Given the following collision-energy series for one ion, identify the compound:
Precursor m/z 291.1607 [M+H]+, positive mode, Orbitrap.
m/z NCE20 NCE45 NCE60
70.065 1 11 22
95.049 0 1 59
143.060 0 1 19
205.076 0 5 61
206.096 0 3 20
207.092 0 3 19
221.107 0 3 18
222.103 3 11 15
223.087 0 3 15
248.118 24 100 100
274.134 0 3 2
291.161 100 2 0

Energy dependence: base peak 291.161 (C18H19N4+) at low CE -> 248.118 (C16H14N3+) at high CE.
What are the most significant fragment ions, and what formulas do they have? 248.118 C16H14N3+; 222.103 C14H12N3+; 207.092 C14H11N2+; 205.076 C14H9N2+; 70.065 C4H8N+. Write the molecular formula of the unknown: C18H18N4. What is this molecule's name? 4-phenyl-2-(piperazin-1-yl)quinazoline. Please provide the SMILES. c1ccc(-c2nc(N3CCNCC3)nc3ccccc23)cc1.
